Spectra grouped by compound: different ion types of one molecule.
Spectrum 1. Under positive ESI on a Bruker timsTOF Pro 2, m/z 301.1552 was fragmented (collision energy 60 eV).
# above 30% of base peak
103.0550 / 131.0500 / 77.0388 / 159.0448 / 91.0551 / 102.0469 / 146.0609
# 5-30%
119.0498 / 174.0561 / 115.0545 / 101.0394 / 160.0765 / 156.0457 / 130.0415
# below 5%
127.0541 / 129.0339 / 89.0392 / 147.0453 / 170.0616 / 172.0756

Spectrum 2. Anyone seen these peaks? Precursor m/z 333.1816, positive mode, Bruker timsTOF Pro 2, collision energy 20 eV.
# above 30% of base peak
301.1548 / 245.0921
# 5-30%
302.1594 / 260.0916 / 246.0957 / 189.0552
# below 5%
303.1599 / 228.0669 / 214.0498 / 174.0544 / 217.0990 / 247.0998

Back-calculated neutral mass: 332.1741 from 301.1552 as [M+H-CH3OH]+; 332.1743 from 333.1816 as [M+H]+.
Question: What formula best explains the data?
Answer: C18H24N2O4
Question: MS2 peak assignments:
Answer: from the [M+H-CH3OH]+ precursor, 159.0448 C10H7O2+; 131.0500 C9H7O+; 103.0550 C8H7+; 91.0551 C7H7+; 77.0388 C6H5+
Question: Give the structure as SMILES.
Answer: c1ccc2c(COC)c(C(=O)N(C)CC(=O)NC(C)(C)C)oc2c1
Question: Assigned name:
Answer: N-tert-butyl-2-{1-[3-(methoxymethyl)-1-benzofuran-2-yl]-N-methylformamido}acetamide
